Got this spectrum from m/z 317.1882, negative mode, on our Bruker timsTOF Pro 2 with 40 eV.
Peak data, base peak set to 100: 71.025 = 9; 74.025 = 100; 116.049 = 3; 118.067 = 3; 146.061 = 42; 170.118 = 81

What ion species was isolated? [M-H]-
Give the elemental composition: C18H26N2O3
Give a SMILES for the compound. CC1CCCCC1OCC(=O)NC(Cc1ccccc1)C(N)=O
So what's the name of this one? 2-{2-[(2-methylcyclohexyl)oxy]acetamido}-3-phenylpropanamide
